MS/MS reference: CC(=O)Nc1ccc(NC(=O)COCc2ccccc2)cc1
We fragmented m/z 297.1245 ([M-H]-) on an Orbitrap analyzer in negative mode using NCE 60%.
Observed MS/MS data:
major (30-100%): 106.053 [C6H6N2-]	149.071 [C8H9N2O-]
moderate (5-30%): 41.998 [CNO-]	133.040 [C7H5N2O-]
